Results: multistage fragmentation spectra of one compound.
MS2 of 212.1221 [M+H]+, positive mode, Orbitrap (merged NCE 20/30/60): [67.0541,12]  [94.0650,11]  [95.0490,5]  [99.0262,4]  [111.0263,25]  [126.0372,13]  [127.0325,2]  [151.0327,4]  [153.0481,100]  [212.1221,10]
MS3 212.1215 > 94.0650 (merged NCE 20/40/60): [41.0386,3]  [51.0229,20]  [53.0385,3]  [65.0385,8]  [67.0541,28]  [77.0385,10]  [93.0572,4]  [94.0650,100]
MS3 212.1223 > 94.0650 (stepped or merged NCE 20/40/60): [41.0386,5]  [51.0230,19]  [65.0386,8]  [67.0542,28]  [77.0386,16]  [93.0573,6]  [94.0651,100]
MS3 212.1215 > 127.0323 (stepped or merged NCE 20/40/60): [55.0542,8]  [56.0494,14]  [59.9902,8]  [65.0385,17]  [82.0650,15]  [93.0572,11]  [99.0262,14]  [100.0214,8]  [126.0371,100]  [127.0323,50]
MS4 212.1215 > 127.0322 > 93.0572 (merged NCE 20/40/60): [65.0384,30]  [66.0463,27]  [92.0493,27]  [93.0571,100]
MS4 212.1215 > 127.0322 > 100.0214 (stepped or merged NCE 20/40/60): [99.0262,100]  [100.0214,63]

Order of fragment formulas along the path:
C10H18N3S+ -(C5H11N)-> C5H7N2S+ -(CHN)-> C4H6NS+
Identify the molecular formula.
C10H17N3S
Which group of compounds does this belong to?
Organic nitrogen compounds > Organonitrogen compounds > Amines
Propose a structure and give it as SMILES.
CCCNC1CCc2nc(N)sc2C1
